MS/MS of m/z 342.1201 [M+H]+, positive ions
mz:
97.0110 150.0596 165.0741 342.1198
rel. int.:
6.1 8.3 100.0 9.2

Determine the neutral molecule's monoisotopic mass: 341.1119
Which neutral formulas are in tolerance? C10H21Cl2N7O2 (-1.6 ppm), C16H23NO3S2 (+2.6 ppm), C18H22Cl2FN (+4.4 ppm), C8H20Cl2F3N7 (+5.5 ppm); 61 CHNOPSFCl formulas within 10 ppm
MolecularFormula: C16H23NO3S2
Fragmentation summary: 165.0741 C10H13S+; 150.0596 C5H12NO2S+; 97.0110 C5H5S+
Write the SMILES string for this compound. CS(=O)(=O)C1CCN(C(=O)C2(c3cccs3)CCCCC2)C1
Which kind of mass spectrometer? Bruker timsTOF Pro 2
Collision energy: 20 eV
CCS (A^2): 173.2
